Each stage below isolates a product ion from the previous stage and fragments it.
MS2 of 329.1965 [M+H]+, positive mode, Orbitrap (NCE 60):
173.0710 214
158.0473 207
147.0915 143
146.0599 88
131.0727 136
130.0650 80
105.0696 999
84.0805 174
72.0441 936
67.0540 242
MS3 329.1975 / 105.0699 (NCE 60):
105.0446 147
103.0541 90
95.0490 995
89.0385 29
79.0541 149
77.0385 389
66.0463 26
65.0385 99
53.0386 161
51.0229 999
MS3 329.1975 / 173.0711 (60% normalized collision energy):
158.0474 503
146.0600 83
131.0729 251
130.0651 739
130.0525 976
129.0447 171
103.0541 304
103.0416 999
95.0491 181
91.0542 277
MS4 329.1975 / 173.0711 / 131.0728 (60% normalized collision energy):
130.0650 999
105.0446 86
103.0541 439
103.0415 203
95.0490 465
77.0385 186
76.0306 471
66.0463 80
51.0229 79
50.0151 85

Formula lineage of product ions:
C18H25N4O2+, minus C10H16N4O2 gives C8H9+
C18H25N4O2+, minus C8H16N2O gives C10H9N2O+, minus CNO gives C9H9N+
1. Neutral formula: C18H24N4O2
2. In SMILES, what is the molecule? Cc1ccccc1Cc1noc(C2CCN(C(=O)N(C)C)CC2)n1
